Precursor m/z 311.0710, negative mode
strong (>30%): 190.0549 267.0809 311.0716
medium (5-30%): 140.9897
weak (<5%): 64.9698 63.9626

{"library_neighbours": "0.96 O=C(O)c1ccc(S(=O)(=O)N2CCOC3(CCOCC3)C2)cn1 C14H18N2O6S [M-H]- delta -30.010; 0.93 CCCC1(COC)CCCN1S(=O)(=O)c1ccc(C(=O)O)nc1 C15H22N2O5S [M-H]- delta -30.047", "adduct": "[M-H]-", "formula": "C13H16N2O5S", "fragments": "267.0809 C12H15N2O3S-, 190.0549 C7H12NO3S-, 140.9897 C5H3NO2S-", "rdbe": "7", "smiles": "C(=O)(O)c1ccc(S(=O)(=O)N2CC3COCC3(C)C2)cn1", "instrument": "Bruker timsTOF Pro 2", "collision_energy": "20/40/60 eV combined", "ccs": "176.3"}
